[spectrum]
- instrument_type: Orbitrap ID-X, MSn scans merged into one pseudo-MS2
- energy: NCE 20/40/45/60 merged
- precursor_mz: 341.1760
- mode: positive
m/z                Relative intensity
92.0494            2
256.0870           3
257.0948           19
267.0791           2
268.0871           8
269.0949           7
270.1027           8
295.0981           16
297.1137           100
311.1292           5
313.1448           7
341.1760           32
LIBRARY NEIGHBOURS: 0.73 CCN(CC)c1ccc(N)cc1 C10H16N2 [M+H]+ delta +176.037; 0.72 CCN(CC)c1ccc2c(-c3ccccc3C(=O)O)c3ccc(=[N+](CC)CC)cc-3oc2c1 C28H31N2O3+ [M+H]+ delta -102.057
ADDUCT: [M+H]+
CANDIDATE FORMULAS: C22H20N4 (-0.2 ppm), C12H18F2N10 (+1.0 ppm), C19H21FN4O (-3.6 ppm), C19H26F2OS (+4.4 ppm); 23 CHNOPSFCl formulas within 5 ppm
FORMULA: C22H20N4
NEUTRAL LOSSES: C2H4 (ethylene) to 313.1448; C4H11N (diethylamine) to 268.0871
SMILES: CCN(CC)c1cc(-c2ccccc2)c(C#N)c2nc3ccccc3n12
